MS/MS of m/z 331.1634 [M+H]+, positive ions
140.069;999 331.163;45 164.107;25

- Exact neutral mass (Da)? 330.1555
- Formulas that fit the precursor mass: C13H22F4N2O3 (-1.6 ppm), C16H21F3N2O2 (+1.9 ppm), C10H26N4O6S (-3.6 ppm), C12H28FN2O3PS (+5.7 ppm); 46 CHNOPSFCl formulas within 10 ppm
- Give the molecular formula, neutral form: C16H21F3N2O2
- Precursor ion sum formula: C16H22F3N2O2+
- Major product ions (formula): 140.069 C5H9F3N+
- Index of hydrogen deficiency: 6
- Structural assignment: CC(C(=O)N1Cc2ccccc2OCC1C)N(C)CC(F)(F)F
- Instrument: Bruker timsTOF Pro 2
- Which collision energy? 20 eV
- CCS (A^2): 167.0
